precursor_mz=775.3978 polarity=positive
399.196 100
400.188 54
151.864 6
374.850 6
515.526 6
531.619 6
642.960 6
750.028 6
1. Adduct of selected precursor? [2M+Na]+
2. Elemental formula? C18H28N6OS
3. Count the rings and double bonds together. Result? 8
4. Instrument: Bruker timsTOF Pro 2
5. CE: 20 eV
6. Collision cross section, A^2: 270.8
